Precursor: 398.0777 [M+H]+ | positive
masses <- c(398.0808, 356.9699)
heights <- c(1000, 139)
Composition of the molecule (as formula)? C17H14F3N3O3S
Which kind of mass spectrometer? Orbitrap ID-X
Collision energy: 20% (normalized)
